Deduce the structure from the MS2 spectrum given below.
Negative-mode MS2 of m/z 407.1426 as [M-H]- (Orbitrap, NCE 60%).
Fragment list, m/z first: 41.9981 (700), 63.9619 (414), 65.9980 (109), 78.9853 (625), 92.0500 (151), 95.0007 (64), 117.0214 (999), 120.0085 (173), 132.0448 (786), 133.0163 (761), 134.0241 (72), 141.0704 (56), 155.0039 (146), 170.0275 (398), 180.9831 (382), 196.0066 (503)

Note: [M-H]- assumed; M = 407.1426 + 1.0073 = 408.1499 Da.
Formula: C23H24N2O3S, -2.2 ppm, RDBE 13 (one of 85 candidates at 5 ppm).
MS2 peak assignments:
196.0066 C8H6NO3S-, loss of C15H17N
180.9831 C7H3NO3S-, loss of C16H20N
170.0275 C7H8NO2S-, loss of C16H15NO
132.0448 C8H6NO-, loss of C15H17NO2S
117.0214 C7H3NO-, loss of C16H20NO2S
92.0500 C6H6N-, loss of C17H17NO3S
78.9853 CH3O2S-, loss of C22H20N2O
63.9619 O2S-, loss of C23H23N2O
41.9981 CNO-, loss of C22H23NO2S; cyanate
Substructure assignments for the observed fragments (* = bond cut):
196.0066 *C(=O)Nc1cccc(S(C)(=O)=O)c1
180.9831 *C(=O)Nc1cccc(S(*)(=O)=O)c1
170.0275 *Nc1cccc(S(C)(=O)=O)c1
117.0214 *C(=O)Nc1cccc(*)c1
We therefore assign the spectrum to CS(=O)(=O)c1cccc(NC(=O)N2CCC(c3cccc4ccccc34)CC2)c1, a compound of formula C23H24N2O3S.
Similar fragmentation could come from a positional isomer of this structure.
